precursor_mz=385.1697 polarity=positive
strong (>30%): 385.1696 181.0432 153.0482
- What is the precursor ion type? [M+H]+
- Top-ranked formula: C20H24N4O2S
- Write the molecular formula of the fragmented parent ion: C20H25N4O2S+
- Can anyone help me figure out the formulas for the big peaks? 181.0432 C8H9N2OS+, 153.0482 C7H9N2S+
- Detected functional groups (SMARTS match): amide, benzene ring, piperazine, pyrrolidine, thiazole
- Output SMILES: O=C(Cc1ccccc1)N1CCN(C(=O)C2CCCN2c2nccs2)CC1
- Instrument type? Bruker timsTOF Pro 2
- CE: 20 eV
- CCS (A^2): 178.9
